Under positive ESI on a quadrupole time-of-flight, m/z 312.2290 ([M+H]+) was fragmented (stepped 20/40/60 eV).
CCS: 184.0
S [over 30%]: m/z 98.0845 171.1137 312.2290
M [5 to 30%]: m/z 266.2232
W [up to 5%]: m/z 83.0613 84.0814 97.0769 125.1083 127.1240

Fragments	266.2232 C15H28N3O+, 171.1137 C8H15N2O2+, 125.1083 C7H13N2+, 98.0845 C5H10N2+, 97.0769 C5H9N2+, 84.0814 C5H10N+, 83.0613 C4H7N2+
Neutral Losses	CH2O2 (formic acid (or H2O + CO)) to 266.2232
Formula	C16H29N3O3
Rdbe	4
Groups	carboxylic acid, amide, tertiary amine, piperazine
Smiles	CC1CCCC(NC(=O)CN2CCN(C(C)C(=O)O)CC2)C1
